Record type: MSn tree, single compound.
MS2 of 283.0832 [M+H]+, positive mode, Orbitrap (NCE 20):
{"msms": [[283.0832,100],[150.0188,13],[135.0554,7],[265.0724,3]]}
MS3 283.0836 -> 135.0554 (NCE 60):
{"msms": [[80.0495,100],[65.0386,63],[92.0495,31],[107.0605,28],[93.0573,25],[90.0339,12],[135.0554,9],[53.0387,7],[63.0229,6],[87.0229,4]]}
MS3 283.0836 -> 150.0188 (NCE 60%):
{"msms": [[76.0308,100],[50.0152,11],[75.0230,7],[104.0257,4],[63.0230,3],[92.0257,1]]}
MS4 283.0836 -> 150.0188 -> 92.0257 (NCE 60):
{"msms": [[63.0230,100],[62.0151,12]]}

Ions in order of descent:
C14H11N4O3+ -(C7H7N3)-> C7H4NO3+ -(CNO2)-> C6H4O+
{"formula": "C14H10N4O3", "class": "Benzimidazoles", "smiles": "O=C(Nc1nc2ccccc2[nH]1)c1cccc([N+](=O)[O-])c1"}
